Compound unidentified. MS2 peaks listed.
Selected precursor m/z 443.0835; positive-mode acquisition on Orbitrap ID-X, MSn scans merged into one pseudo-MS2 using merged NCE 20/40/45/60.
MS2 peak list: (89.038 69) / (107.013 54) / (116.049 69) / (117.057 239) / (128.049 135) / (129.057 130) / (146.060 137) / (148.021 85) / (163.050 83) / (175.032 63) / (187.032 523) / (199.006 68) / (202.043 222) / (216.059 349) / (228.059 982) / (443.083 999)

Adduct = [M+H]+
Neutral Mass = 442.0769
Precursor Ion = C20H19N4O4S2+
Fragments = 228.059 C12H10N3S+; 216.059 C11H10N3S+; 202.043 C10H8N3S+; 199.006 C8H7O4S+; 107.013 C6H3O2+; 89.038 C7H5+
Formula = C20H18N4O4S2
Rdbe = 14
Groups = sulfonamide; benzene ring; imidazole
Smiles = Cc1nn2c(CNS(=O)(=O)c3ccc4c(c3)OCCO4)c(-c3ccccc3)nc2s1
Name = N-({2-METHYL-6-PHENYLIMIDAZO[2,1-B][1,3,4]THIADIAZOL-5-YL}METHYL)-2,3-DIHYDRO-1,4-BENZODIOXINE-6-SULFONAMIDE
